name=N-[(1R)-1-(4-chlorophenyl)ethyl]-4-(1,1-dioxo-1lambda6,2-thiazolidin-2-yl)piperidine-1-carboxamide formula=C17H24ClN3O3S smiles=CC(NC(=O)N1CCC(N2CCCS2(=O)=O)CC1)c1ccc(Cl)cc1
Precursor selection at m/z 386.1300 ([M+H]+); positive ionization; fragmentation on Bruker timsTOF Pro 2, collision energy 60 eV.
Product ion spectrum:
77.039	9
82.065	7
84.046	3
84.081	43
96.081	10
103.055	93
110.062	11
111.089	2
122.029	12
137.016	4
139.032	100
139.087	15
160.043	43
203.050	33
231.079	4
